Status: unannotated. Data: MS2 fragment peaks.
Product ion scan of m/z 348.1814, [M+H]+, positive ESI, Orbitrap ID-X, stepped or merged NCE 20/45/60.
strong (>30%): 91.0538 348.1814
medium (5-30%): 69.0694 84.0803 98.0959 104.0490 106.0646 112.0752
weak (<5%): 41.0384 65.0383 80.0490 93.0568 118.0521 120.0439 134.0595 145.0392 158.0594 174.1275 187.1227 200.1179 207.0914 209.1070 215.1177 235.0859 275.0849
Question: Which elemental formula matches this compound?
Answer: C20H21N5O
Question: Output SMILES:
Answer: O=C(c1nnn(Cc2ccccc2)c1-c1ccncc1)N1CCCCC1
